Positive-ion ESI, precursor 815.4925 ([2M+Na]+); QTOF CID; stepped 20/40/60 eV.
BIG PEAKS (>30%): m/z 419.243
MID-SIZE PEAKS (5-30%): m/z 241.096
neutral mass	396.2525
precursor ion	C46H64N8NaO4+
formula	C23H32N4O2
rdbe	10
smiles	Cc1ccc(C)n1C1CCN(C(=O)NCc2ccc(NC(=O)C(C)C)cc2)CC1
